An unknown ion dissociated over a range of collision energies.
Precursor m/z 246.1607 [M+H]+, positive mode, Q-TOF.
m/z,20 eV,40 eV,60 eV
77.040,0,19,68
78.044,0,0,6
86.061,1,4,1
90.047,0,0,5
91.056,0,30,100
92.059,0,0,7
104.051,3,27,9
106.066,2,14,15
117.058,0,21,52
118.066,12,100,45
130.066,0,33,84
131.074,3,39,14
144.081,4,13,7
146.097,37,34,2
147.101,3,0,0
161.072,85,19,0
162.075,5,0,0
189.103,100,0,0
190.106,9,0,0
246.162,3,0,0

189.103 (C11H13N2O+) rules the low-energy spectrum, and 91.056 (C7H7+) rules the high-energy one.
fragments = 189.103 C11H13N2O+, 161.072 C9H9N2O+, 146.097 C10H12N+, 144.081 C10H10N+, 131.074 C9H9N+, 130.066 C9H8N+, 118.066 C8H8N+, 117.058 C8H7N+
formula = C14H19N3O
smiles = O=C(NC1CC1)N1CCC(Nc2ccccc2)C1
name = N-cyclopropyl-3-(phenylamino)pyrrolidine-1-carboxamide
